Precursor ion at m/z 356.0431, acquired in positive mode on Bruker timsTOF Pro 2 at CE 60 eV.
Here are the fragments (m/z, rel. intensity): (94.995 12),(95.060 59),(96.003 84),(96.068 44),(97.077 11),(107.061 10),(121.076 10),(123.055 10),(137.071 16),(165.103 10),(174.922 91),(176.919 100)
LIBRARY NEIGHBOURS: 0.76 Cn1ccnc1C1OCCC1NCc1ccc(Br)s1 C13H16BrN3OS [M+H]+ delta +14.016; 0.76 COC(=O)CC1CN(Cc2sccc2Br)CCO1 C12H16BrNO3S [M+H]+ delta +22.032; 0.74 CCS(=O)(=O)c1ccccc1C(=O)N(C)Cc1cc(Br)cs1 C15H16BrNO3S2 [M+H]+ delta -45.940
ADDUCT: [M+H]+
FORMULA: C14H18BrN3OS
SMILES: C1(c2nccn2C)OCCCC1NCc1csc(Br)c1
NAME: (2S,3S)-N-[(5-bromothiophen-3-yl)methyl]-2-(1-methyl-1H-imidazol-2-yl)oxan-3-amine
